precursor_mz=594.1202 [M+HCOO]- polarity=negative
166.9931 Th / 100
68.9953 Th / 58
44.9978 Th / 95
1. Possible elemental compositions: C24H21F6NO7 (-0.4 ppm), C21H25F2N3O10S (-1.6 ppm), C17H27ClF6N3O6P (-1.9 ppm), C19H31Cl2F6N3S2 (-3.8 ppm), C27H30Cl2FN3S2 (-4.1 ppm); 303 CHNOPSFCl formulas within 5 ppm
2. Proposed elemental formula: C24H21F6NO7
3. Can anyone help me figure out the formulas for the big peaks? 166.9931 C3HF6O-, 68.9953 CF3-, 44.9978 CHO2-
4. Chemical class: Benzodioxoles
5. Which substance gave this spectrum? KML-29
6. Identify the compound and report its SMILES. O=C(OC(C(F)(F)F)C(F)(F)F)N1CCC(C(O)(c2ccc3c(c2)OCO3)c2ccc3c(c2)OCO3)CC1
7. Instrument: Orbitrap ID-X
8. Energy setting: merged NCE 15/20/60
